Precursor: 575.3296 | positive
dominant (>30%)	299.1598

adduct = [2M+Na]+
formula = C13H20N6O
instrument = Bruker timsTOF Pro 2
collision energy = stepped 20/40/60 eV
ccs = 246.0
